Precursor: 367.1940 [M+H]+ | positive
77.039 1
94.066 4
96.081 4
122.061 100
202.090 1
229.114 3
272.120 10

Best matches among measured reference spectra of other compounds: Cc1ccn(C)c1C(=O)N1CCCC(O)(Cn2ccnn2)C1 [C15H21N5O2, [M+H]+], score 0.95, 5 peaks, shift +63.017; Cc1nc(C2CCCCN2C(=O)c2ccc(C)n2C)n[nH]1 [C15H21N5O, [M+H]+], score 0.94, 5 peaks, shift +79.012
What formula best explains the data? C21H23FN4O
Deduce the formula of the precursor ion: C21H24FN4O+
Please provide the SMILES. Cc1ccn(C)c1C(=O)N1CCCCC1c1nc(-c2cccc(F)c2)c[nH]1
Instrument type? Bruker timsTOF Pro 2
Energy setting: 40 eV
Collision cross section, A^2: 189.8
